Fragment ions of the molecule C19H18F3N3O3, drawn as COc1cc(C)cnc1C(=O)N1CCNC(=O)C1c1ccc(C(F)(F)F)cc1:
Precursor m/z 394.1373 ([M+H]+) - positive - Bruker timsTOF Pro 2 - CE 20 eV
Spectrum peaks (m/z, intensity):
92.0499 6 C6H6N+
122.0605 9 C7H8NO+
150.0556 100
168.0660 2
192.1138 4
193.0997 2
366.1428 4 C18H19F3N3O2+
394.1378 39 C19H19F3N3O3+
Ion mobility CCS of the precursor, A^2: 189.1
